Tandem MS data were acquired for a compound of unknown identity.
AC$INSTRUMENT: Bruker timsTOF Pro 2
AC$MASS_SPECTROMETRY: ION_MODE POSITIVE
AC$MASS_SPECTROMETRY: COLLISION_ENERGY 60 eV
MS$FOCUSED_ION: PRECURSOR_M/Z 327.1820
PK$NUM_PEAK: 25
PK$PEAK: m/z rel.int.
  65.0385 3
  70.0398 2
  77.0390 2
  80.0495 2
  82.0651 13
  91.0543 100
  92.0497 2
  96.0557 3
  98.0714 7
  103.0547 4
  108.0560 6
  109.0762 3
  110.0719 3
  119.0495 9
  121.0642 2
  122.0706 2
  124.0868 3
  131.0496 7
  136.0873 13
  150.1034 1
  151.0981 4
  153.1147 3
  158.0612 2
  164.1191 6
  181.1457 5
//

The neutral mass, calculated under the [M+H]+ assumption, is 327.1820 - 1.0073 = 326.1747 Da.
Of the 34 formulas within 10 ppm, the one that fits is C18H22N4O2 (+1.4 ppm, RDBE 10).
Main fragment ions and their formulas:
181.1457 C9H17N4+, loss of C9H6O2
164.1191 C9H14N3+, loss of C9H9NO2
136.0873 C7H10N3+, loss of C11H13NO2
131.0496 C9H7O+, loss of C9H16N4O
119.0495 C8H7O+, loss of C10H16N4O
108.0560 C5H6N3+, loss of C13H17NO2
98.0714 C4H8N3+, loss of C14H15NO2
91.0543 C7H7+, loss of C11H16N4O2; benzyl/tropylium
82.0651 C5H8N+, loss of C13H15N3O2
Substructure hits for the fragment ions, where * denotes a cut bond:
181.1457 *N1CCC(c2nncn2CC)CC1
164.1191 *CCC(CC*)c1nncn1CC
119.0495 *C1Cc2ccccc2O1
108.0560 *C(*)c1nncn1CC
Thus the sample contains 1-(2,3-dihydro-1-benzofuran-2-carbonyl)-4-(4-ethyl-4H-1,2,4-triazol-3-yl)piperidine (C18H22N4O2), drawn as CCn1cnnc1C1CCN(C(=O)C2Cc3ccccc3O2)CC1.
